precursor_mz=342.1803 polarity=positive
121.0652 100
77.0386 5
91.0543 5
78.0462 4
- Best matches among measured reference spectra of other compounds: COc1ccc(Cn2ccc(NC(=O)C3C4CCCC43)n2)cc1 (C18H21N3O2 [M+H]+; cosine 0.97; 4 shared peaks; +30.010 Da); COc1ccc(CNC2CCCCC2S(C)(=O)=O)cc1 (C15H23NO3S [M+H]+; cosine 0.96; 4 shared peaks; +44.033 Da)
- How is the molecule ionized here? [M+H]+
- Candidate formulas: C19H23N3O3 (-2.7 ppm), C12H28N3O6P (+4.3 ppm), C12H29ClN5O2P (-5.0 ppm); 42 CHNOPSFCl formulas within 10 ppm
- Best-fit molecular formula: C19H23N3O3
- What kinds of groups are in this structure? amide; methoxy; tertiary amine; benzene ring
- Assigned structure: COc1ccc(CN(C)CC(=O)Nc2ccc(NC(C)=O)cc2)cc1
- Name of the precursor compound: N-(4-acetamidophenyl)-2-{[(4-methoxyphenyl)methyl](methyl)amino}acetamide
- Which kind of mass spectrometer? Bruker timsTOF Pro 2
- Energy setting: 20/40/60 eV combined
- CCS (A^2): 187.7
